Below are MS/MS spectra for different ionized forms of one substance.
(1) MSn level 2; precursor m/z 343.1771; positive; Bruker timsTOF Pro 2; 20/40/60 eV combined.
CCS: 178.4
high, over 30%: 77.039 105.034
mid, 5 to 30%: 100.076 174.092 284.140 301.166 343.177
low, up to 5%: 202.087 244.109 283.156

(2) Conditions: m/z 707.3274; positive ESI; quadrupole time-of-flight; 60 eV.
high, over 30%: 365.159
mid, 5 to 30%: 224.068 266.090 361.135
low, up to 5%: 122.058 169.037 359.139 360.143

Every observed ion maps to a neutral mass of 342.1698 from 343.1771 as [M+H]+; 342.1691 from 707.3274 as [2M+Na]+.
{"formula": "C18H22N4O3", "fragments": "from the [2M+Na]+ precursor, 365.159 C18H22N4NaO3+; 266.090 C13H13N3NaO2+; 169.037 C8H6N2NaO+", "smiles": "c1(C(C)(C)NC(C)=O)noc(C2CCCN2C(=O)c2ccccc2)n1"}
